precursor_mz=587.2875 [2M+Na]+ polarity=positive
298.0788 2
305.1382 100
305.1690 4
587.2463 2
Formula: C16H18N4O
Precursor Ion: C32H36N8NaO2+
Fragments: 305.1382 C16H18N4NaO+
Rdbe: 10
Instrument: Bruker timsTOF Pro 2
Collision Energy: stepped 20/40 eV
Ccs: 238.5
